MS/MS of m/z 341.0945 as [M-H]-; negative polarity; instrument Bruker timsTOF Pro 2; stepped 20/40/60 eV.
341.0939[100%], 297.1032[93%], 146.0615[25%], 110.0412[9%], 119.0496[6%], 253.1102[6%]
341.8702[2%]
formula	C18H15FN2O4
neutral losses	CO2 (carbon dioxide) to 297.1032
smiles	O=C(O)c1cccc(C(=O)NC2CCN(c3ccccc3F)C2=O)c1
